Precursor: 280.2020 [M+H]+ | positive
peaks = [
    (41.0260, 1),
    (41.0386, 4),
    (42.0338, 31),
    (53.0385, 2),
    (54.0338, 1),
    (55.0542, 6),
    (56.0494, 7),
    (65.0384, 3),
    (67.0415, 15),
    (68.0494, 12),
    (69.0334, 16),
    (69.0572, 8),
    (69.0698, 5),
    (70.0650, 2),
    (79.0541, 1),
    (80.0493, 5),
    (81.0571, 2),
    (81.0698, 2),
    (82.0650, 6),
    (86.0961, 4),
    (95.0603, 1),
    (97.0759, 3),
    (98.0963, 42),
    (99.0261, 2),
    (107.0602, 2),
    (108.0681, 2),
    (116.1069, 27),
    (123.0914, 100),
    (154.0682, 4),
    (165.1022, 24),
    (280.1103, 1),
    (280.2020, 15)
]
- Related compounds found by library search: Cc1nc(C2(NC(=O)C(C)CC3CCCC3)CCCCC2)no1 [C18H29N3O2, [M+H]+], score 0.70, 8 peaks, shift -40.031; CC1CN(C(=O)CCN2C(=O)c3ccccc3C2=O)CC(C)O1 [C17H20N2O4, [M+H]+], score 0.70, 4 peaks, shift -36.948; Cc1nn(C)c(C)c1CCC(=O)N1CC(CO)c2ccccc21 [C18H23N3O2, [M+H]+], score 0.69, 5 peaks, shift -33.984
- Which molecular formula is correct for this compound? C15H25N3O2
- Connectivity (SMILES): CCC1CN(C(=O)CC(C)c2c(C)n[nH]c2C)CC1O
- Which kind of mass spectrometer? Orbitrap ID-X, MSn scans merged into one pseudo-MS2
- CE: NCE 20/30/40/60 merged
